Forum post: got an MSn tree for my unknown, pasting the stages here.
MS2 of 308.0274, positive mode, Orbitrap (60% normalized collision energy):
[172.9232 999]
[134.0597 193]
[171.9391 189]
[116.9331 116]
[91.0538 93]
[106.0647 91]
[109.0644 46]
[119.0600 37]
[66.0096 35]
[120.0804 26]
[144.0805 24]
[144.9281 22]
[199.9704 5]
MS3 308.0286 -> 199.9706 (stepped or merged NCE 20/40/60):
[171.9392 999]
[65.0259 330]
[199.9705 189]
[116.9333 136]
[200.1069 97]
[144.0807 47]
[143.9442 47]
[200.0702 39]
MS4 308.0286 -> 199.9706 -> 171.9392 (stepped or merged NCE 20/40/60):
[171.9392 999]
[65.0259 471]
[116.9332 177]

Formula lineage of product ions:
C14H15BrNO2+ -(C7H8O)-> C7H7BrNO+ -(C2H4)-> C5H3BrNO+
Q: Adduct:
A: [M+H]+
Q: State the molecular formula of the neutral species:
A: C14H14BrNO2
Q: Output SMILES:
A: CCN(C(=O)c1ccc(Br)o1)c1cccc(C)c1
Q: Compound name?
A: 5-bromo-N-ethyl-N-(3-methylphenyl)-2-furamide
